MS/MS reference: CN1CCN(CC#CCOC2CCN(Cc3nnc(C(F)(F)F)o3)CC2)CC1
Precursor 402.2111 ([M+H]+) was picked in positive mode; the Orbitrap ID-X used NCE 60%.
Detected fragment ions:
[55.0540, 7.9] [58.0648, 14.7] [70.0647, 38.5] [96.0803, 100.0] [98.0834, 97.2] [98.0959, 25.5] [113.1069, 10.4] [149.1069, 17.3]
